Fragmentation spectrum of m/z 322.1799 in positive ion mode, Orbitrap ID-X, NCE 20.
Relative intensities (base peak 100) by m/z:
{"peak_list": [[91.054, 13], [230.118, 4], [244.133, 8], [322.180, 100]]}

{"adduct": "[M+H]+", "candidate_formulas": "C21H23NO2 (-0.8 ppm), C12H25FN5O2P (-1.1 ppm), C8H22F3N7O3 (-3.1 ppm), C16H23F4NO (+3.3 ppm), C15H29Cl2N3 (-3.8 ppm); 14 CHNOPSFCl formulas within 5 ppm", "formula": "C21H23NO2", "diagnostic_ions": "91.054 = benzyl/tropylium", "rdbe": "11", "smiles": "COc1ccc2c(c1)C(=O)N(Cc1ccccc1)C1CCCCC21"}
